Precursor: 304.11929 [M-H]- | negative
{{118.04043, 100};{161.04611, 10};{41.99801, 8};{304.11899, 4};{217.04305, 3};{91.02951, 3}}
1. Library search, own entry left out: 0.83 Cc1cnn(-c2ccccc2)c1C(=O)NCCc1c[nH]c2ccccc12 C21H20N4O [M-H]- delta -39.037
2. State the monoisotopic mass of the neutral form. 305.1277
3. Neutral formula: C17H15N5O
4. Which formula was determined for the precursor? C17H14N5O-
5. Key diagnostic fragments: 41.99801 = cyanate
6. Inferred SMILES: O=C(NCCc1c[nH]c2ccccc12)c1ccc2nccn2n1
7. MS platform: Orbitrap ID-X
8. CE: 30% (normalized)
